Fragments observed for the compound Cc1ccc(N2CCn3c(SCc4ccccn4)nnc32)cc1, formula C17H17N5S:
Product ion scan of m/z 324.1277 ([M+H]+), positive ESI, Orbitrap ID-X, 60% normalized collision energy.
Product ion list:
65.0385:139 92.0493:545 93.0572:243 96.0443:109 118.0650:109 120.0806:149 124.0214:582 132.0681:188 150.0371:113 159.0789:735 174.1026:285 186.0899:144 199.0977:159 201.1134:410 231.0698:480 232.0776:999
